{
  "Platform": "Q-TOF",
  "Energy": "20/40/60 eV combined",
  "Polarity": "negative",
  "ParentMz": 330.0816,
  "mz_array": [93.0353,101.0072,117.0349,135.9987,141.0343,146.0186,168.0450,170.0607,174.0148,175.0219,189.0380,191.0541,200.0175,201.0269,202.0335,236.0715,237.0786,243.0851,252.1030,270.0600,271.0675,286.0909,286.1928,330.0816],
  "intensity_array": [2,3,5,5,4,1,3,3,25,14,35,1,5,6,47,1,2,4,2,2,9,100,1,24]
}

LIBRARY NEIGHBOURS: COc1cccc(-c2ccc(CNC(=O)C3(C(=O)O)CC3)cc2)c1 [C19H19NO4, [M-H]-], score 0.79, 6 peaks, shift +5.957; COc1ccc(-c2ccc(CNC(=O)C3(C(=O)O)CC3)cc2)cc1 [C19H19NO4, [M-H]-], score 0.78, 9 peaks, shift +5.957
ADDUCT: [M-H]-
CANDIDATE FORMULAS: C17H17NO4S (+3.2 ppm), C7H16ClF2N9S (-5.2 ppm), C14H21NO4S2 (-7.0 ppm), C7H19Cl2N9S (+8.3 ppm), C14H13N5O5 (-8.4 ppm); 67 CHNOPSFCl formulas within 10 ppm
FORMULA: C17H17NO4S
SMILES: c1cc(-c2ccc(CNC(=O)C3(C(=O)O)CC3)s2)ccc1OC
